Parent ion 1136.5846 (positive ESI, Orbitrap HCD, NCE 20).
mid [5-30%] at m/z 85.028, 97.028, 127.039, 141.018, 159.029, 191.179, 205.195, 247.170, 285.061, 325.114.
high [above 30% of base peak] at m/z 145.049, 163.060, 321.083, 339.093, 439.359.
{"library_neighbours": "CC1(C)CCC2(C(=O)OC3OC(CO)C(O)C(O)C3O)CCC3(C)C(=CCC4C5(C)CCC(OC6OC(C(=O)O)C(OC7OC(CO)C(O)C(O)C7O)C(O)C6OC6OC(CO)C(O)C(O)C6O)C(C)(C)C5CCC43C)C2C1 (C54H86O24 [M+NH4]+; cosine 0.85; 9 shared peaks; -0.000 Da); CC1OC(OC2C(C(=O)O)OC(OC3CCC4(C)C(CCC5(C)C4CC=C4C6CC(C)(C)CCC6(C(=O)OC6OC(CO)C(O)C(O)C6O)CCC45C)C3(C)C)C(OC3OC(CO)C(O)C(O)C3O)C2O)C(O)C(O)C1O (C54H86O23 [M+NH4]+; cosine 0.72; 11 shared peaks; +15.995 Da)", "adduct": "[M+NH4]+", "neutral_mass": "1118.5509", "formula": "C54H86O24", "fragments": "163.060 C6H11O5+, 159.029 C6H7O5+, 145.049 C6H9O4+, 141.018 C6H5O4+, 127.039 C6H7O3+, 97.028 C5H5O2+, 85.028 C4H5O2+", "class": "Terpene glycosides", "groups": "carboxylic acid; ester; alcohol; glycoside", "smiles": "CC1(C)CCC2(C(=O)OC3OC(CO)C(O)C(O)C3O)CCC3(C)C(=CCC4C5(C)CCC(OC6OC(C(=O)O)C(OC7OC(CO)C(O)C(O)C7O)C(OC7OC(CO)C(O)C(O)C7O)C6O)C(C)(C)C5CCC43C)C2C1"}
